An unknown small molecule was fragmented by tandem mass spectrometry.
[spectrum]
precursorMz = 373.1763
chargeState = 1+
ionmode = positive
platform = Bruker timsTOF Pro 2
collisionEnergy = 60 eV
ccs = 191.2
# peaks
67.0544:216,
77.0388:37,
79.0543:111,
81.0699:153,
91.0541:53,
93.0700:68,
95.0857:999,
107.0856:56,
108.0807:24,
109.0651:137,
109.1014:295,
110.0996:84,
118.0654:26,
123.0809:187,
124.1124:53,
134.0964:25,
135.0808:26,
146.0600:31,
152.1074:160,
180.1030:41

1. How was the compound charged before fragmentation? [M+H]+
2. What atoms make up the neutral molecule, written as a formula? C20H24N2O5
3. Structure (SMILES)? COC(=O)c1ccc(C)c(NC(=O)CN2C(=O)CC3(CCCCC3)C2=O)c1
